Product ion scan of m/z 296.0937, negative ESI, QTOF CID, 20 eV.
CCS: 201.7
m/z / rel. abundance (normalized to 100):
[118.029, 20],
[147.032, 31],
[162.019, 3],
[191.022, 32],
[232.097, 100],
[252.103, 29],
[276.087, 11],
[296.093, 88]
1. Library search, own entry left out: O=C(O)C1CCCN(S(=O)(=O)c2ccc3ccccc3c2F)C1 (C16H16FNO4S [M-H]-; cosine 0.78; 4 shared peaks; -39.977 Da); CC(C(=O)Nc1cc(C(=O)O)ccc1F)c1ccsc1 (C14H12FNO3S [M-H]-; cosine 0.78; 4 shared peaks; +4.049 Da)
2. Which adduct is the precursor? [M-H]-
3. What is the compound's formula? C14H16FNO5
4. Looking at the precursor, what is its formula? C14H15FNO5-
5. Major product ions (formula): 252.103 C13H15FNO3-; 232.097 C13H14NO3-; 191.022 C9H5NO4-; 147.032 C8H5NO2-; 118.029 C7H4NO-
6. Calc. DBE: 7
7. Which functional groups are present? carboxylic acid; amide; benzene ring; aryl fluoride
8. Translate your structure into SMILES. O=C(COC1CCOCC1)Nc1ccc(C(=O)O)cc1F
